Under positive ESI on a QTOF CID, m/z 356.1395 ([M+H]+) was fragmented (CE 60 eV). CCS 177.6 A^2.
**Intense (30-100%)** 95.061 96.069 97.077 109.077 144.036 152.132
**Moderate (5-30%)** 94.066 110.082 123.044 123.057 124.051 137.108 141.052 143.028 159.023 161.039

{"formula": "C14H21N5O4S", "smiles": "Cc1nn(CC(C)C)c(C)c1S(=O)(=O)Nc1cnn(C)c1C(=O)O"}
